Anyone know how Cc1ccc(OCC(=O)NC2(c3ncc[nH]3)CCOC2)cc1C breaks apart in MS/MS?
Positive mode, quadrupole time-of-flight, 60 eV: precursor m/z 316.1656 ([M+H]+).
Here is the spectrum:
strong (>30%): 109.0769 [C6H9N2+] 105.0707 [C8H9+] 107.0612 [C6H7N2+] 137.0717 [C7H9N2O+] 81.0456 [C4H5N2+] 108.0678
medium (5-30%): 119.0616 [C7H7N2+] 95.0612 [C5H7N2+] 109.0404 [C5H5N2O+] 93.0456 [C5H5N2+] 82.0533 [C4H6N2+] 103.0552 [C8H7+] 79.0550 [C6H7+] 77.0394 [C6H5+] 78.0361 [C5H4N+] 91.0551 [C7H7+] 80.0498 [C5H6N+]
weak (<5%): 135.0813 [C9H11O+] 123.0802 [C8H11O+] 106.0535 [C6H6N2+]
